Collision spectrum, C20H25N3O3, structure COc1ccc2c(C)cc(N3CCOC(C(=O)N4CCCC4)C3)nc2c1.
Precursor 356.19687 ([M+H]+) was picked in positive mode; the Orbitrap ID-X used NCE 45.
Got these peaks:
mzs = np.array([96.08076,172.09970,190.08637,200.09459,201.10233,215.08038,215.11791,229.09732,229.13356,257.12824,285.12351,356.19662])
intensities = np.array([107,21,29,66,68,22,893,50,22,1000,119,109])
ion = ["C6H10N+","C11H12N2+","","C12H12N2O+","C12H13N2O+","","C13H15N2O+","C13H13N2O2+","C14H17N2O+","C15H17N2O2+","C16H17N2O3+","C20H26N3O3+"]
